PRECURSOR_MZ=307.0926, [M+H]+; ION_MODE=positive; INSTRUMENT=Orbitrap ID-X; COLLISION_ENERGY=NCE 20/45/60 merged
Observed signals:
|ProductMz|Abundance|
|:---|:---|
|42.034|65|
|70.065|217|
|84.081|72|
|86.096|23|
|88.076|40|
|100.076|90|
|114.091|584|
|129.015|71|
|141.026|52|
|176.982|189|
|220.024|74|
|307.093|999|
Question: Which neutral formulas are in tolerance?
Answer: C12H16F2N2O3S (+1.2 ppm), C12H14ClF3N4 (-1.9 ppm), C7H17ClF2N6OS (+4.0 ppm); 34 CHNOPSFCl formulas within 5 ppm
Question: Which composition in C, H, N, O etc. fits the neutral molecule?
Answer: C12H16F2N2O3S
Question: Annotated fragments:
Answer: 176.982 C6H3F2O2S+; 114.091 C6H12NO+; 70.065 C4H8N+
Question: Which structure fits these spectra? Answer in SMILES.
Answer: O=S(=O)(NCCN1CCOCC1)c1c(F)cccc1F
Question: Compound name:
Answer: 2,6-difluoro-N-[2-(4-morpholinyl)ethyl]benzenesulfonamide
